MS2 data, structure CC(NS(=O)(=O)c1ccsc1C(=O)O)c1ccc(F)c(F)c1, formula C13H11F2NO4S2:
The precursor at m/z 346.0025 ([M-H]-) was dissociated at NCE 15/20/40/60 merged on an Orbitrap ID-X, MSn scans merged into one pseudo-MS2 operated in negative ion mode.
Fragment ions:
302.012 : 1000 "C12H10F2NO2S2-"
82.996 : 556 "C4H3S-"
146.958 : 444 "C4H3O2S2-"
113.021 : 331 "C6H3F2-"
154.047 : 237 "C8H6F2N-"
218.009 : 178
93.015 : 95 "C6H2F-"
73.008 : 55 "C6H-"
40.019 : 38 "C2H2N-"
63.962 : 30 "O2S-"
